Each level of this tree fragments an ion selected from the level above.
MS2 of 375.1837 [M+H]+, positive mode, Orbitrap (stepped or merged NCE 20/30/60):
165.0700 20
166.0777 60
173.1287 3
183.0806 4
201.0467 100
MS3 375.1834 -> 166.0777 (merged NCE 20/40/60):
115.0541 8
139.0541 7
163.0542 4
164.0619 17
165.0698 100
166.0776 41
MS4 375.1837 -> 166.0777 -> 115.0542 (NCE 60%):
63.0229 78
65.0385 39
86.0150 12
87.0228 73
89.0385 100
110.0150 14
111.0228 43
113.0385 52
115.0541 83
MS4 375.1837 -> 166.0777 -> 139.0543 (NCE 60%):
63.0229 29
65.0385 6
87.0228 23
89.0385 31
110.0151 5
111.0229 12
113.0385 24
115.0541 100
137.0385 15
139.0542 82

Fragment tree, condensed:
C21H28ClN2O2+ -(C8H18ClN2O2)-> C13H10+ -(C4H3)-> C9H7+
C21H28ClN2O2+ -(C8H18ClN2O2)-> C13H10+ -(C2H3)-> C11H7+
Question: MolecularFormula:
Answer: C21H27ClN2O2
Question: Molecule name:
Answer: hydroxyzine
Question: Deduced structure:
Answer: OCCOCCN1CCN(C(c2ccccc2)c2ccc(Cl)cc2)CC1
